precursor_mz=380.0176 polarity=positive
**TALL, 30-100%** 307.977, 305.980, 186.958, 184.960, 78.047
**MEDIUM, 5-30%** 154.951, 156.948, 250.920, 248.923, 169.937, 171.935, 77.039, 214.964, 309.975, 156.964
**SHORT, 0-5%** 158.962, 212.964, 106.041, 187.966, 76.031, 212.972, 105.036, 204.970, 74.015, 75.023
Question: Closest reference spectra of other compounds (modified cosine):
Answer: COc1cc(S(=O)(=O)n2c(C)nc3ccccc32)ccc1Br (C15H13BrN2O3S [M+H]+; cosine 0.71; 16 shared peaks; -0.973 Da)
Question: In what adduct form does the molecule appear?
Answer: [M+H]+
Question: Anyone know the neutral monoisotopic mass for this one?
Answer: 379.0089
Question: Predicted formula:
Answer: C13H18BrNO5S
Question: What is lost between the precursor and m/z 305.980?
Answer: C3H6O2
Question: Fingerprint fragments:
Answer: 77.039 = phenyl
Question: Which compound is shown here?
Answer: 3-(N-ethyl-4-bromo-3-methoxybenzenesulfonamido)-2-methylpropanoic acid
Question: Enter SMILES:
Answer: CCN(CC(C)C(=O)O)S(=O)(=O)c1ccc(Br)c(OC)c1
Question: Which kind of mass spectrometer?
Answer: Bruker timsTOF Pro 2
Question: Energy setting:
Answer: 20/40/60 eV combined
Question: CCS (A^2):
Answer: 172.2
